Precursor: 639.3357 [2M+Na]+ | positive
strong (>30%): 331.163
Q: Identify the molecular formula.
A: C16H24N2O4
Q: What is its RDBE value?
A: 6
Q: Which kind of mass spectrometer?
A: Bruker timsTOF Pro 2
Q: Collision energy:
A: 40 eV
Q: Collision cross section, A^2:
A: 249.2
